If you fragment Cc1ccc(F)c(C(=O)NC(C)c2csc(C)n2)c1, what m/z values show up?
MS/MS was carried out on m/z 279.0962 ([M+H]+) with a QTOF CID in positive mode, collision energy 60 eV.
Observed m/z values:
	85.012: 100
	126.039: 82
	109.046: 33
	83.030: 14
	137.040: 11
	84.004: 4
	82.066: 3
